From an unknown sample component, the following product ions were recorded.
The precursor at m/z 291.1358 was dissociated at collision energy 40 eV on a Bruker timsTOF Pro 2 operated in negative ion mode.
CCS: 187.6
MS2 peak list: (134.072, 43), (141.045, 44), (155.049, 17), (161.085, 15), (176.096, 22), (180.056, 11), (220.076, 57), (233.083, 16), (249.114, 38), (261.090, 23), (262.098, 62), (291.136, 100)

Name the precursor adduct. [M-H]-
So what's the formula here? C16H16N6
SMILES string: CCCc1cc(Nc2ccc3[nH]ccc3c2)n2ncnc2n1
Title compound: N-{5-propyl-[1,2,4]triazolo[1,5-a]pyrimidin-7-yl}-1H-indol-5-amine
